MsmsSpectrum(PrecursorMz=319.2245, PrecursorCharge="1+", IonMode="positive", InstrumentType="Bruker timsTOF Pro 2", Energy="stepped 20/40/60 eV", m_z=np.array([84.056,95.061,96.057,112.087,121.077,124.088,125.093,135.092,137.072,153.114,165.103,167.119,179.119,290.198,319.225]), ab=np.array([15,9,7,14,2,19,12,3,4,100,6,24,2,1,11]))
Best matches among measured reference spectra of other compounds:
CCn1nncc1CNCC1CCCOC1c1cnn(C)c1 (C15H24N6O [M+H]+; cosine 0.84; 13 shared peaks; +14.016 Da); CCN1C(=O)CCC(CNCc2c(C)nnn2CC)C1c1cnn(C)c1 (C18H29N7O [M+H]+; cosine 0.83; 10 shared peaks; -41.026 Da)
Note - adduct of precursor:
[M+H]+
Formulas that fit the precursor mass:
C18H29F3O (+0.5 ppm), C16H26N6O (+1.3 ppm), C21H28F2 (+4.1 ppm), C18H35ClS (+7.6 ppm); 14 CHNOPSFCl formulas within 10 ppm
So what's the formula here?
C16H26N6O
Label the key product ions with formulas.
167.119 C9H15N2O+; 153.114 C7H13N4+; 124.088 C6H10N3+; 112.087 C5H10N3+; 84.056 C3H6N3+
Loss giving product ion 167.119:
C7H12N4
Tentative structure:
CCn1nnc(C)c1CNCC1CCCOC1c1cnn(C)c1
